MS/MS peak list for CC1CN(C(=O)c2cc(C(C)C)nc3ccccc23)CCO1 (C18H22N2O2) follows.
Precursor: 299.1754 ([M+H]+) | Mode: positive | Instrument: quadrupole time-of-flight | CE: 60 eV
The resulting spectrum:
{"mzs": [129.065,155.073,156.081,170.097,171.105,184.077,283.145], "intensities": [42.0,13.5,100.0,15.2,27.6,11.6,25.4], "label": ["","C11H9N+","C11H10N+","C12H12N+","C12H13N+","C12H10NO+","C17H19N2O2+"]}
